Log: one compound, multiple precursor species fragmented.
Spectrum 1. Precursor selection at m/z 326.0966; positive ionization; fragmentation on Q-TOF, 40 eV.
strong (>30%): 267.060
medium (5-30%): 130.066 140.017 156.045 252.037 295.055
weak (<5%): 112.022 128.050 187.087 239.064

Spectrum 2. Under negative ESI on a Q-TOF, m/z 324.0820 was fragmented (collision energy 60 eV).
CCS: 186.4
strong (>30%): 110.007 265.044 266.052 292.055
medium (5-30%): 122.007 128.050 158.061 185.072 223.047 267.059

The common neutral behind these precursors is 325.0893 from 326.0966 as [M+H]+; 325.0893 from 324.0820 as [M-H]-.
1. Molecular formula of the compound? C17H15N3O2S
2. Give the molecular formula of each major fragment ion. from the [M+H]+ precursor, 295.055 C16H11N2O2S+, 267.060 C15H11N2OS+, 252.037 C14H8N2OS+, 239.064 C14H11N2S+, 130.066 C9H8N+
3. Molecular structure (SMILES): CNC(=O)c1ccc(C=Cc2nc(=O)c3c(C)csc3[nH]2)cc1
